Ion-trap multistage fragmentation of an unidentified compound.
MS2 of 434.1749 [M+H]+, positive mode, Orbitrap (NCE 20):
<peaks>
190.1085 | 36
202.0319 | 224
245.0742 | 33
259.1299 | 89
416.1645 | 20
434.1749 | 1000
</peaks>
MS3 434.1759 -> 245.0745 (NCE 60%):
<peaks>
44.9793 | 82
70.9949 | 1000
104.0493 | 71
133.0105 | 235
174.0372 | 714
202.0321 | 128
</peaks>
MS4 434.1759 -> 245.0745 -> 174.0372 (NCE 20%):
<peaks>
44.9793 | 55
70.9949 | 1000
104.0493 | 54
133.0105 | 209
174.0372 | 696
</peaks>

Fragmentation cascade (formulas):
C22H24N7OS+ -(C9H11N5)-> C13H13N2OS+ -(C3H5NO)-> C10H8NS+
Question: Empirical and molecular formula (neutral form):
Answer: C22H23N7OS
Question: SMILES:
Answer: Cc1cc(C)n(-c2cc(NCCNC(=O)c3sc(-c4ccccc4)nc3C)ncn2)n1
